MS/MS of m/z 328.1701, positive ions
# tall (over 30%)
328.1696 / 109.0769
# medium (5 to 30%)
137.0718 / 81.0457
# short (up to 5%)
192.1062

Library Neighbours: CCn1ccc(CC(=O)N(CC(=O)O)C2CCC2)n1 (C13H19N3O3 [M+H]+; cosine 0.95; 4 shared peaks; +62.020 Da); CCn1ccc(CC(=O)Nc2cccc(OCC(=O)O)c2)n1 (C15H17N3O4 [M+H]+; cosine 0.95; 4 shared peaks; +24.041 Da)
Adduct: [M+H]+
Formula: C15H25N3O3S
Smiles: CC(C)(C)C1CS(=O)(=O)CCN1C(=O)Cc1ccn(CC)n1
Instrument: Bruker timsTOF Pro 2
Collision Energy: 20/40/60 eV combined
